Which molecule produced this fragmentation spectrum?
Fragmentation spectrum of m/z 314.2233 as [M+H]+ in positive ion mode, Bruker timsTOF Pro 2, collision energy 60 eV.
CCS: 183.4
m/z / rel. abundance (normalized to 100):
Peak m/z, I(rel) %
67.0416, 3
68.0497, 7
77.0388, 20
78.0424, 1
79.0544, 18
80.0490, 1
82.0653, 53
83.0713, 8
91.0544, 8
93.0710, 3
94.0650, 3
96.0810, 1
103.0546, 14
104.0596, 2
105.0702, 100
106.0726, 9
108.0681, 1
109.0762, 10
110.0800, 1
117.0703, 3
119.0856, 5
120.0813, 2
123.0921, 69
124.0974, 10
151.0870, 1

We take [M+H]+, so the intact neutral weighs 314.2233 - 1.0073 = 313.2160 Da.
Of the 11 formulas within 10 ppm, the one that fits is C19H27N3O (+2.0 ppm, RDBE 8).
Can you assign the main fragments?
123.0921 C7H11N2+, loss of C12H17NO
109.0762 C6H9N2+, loss of C13H19NO
105.0702 C8H9+, loss of C11H19N3O
103.0546 C8H7+, loss of C11H21N3O
82.0653 C5H8N+, loss of C14H20N2O
79.0544 C6H7+, loss of C13H21N3O
77.0388 C6H5+, loss of C13H23N3O; phenyl
Solution: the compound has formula C19H27N3O and SMILES c1cccc(C(NC(=O)Cc2c(C)nn(C)c2C)C(C)C)c1C.
